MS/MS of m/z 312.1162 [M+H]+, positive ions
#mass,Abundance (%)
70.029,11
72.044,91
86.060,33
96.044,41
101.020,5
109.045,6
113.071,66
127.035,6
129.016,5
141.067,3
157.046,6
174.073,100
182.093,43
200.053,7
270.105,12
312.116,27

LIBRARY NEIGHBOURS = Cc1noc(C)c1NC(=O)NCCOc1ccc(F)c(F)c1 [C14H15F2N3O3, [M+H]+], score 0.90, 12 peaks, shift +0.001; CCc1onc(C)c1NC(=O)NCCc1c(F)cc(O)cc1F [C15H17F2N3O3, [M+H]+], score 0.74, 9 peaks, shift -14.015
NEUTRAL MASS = 311.1081
FORMULA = C14H15F2N3O3
GROUPS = urea, benzene ring, aryl fluoride
NAME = 1-[2-(2,4-difluorophenoxy)ethyl]-3-(3,5-dimethyl-1,2-oxazol-4-yl)urea
SMILES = C(COc1ccc(F)cc1F)NC(=O)Nc1c(C)noc1C
INSTRUMENT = Bruker timsTOF Pro 2
COLLISION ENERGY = stepped 20/40/60 eV
CCS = 169.8
